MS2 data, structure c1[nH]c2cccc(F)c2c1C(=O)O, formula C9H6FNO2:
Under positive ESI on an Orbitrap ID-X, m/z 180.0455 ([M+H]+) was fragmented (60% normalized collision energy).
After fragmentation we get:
>30%	104.0491; 107.0289; 109.0445 [C7H6F+]; 134.0398 [C8H5FN+]; 162.0349 [C9H5FNO+]
5-30%	83.0288; 95.0488; 96.0441
